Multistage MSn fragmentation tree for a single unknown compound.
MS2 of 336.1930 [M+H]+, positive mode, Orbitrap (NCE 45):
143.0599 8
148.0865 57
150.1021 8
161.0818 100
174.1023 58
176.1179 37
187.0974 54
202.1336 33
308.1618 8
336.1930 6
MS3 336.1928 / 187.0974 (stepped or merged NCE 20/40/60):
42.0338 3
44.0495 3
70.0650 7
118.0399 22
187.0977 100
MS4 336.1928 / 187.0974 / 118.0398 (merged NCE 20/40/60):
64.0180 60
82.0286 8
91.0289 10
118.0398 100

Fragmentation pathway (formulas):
C18H22N7+, minus C8H11N3 gives C10H11N4+, minus C4H7N gives C6H4N3+
FORMULA: C18H21N7
SMILES: c1nc(C2CCC2)cc(N2CCN(c3ncnc4cc[nH]c34)CC2)n1
